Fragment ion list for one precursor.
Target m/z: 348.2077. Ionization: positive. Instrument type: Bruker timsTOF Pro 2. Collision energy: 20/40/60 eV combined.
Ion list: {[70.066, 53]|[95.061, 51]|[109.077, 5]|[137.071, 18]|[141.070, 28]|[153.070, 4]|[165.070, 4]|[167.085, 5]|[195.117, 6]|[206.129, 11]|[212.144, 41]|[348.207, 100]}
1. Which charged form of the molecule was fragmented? [M+H]+
2. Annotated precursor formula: C22H26N3O+
3. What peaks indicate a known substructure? 70.066 = pyrrolinium (proline/pyrrolidine immonium)
4. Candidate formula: C22H25N3O
5. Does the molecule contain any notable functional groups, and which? amide, benzene ring, pyrrolidine, pyrazole
6. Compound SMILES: Cn1cc(CCC(=O)N2CCCC2Cc2cccc3ccccc23)cn1
7. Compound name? 3-(1-methyl-1H-pyrazol-4-yl)-1-{2-[(naphthalen-1-yl)methyl]pyrrolidin-1-yl}propan-1-one
